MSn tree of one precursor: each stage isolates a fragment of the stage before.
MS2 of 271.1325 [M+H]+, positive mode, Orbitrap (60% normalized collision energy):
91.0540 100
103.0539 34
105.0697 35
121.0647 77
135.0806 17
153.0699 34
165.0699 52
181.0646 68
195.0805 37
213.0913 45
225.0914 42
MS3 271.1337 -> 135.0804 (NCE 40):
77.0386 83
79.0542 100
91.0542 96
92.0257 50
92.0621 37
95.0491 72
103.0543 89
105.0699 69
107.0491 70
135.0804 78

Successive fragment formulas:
C17H19O3+ -(C8H8O2)-> C9H11O+
formula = C17H18O3
smiles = COc1ccc(C=Cc2cc(OC)cc(OC)c2)cc1
